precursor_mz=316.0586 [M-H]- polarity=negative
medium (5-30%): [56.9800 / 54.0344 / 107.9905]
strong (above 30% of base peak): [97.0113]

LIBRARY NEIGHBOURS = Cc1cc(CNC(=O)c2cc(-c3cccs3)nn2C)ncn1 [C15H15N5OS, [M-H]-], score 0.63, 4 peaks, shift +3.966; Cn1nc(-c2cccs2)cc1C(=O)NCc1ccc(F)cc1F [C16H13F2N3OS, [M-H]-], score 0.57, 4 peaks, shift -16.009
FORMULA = C15H15N3OS2
FRAGMENTS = 97.0113 C5H5S-
GROUPS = amide, thiophene, pyrazole
SMILES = c1csc(-c2cc(CNC(=O)c3cc(C)cs3)n(C)n2)c1
INSTRUMENT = Orbitrap ID-X
COLLISION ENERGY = 60% (normalized)
